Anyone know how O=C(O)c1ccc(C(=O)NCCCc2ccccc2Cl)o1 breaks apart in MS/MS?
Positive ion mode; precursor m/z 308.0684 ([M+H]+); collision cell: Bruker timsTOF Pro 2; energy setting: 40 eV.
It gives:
│ m/z │ relative abundance % │ Annotation │
│ 89.039 │ 2 │ C7H5+ │
│ 95.013 │ 5 │ C5H3O2+ │
│ 125.016 │ 100 │ C7H6Cl+ │
│ 138.019 │ 4 │ C6H4NO3+ │
│ 139.004 │ 47 │ C6H3O4+ │
│ 156.030 │ 5 │ C6H6NO4+ │
CCS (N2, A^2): 166.2
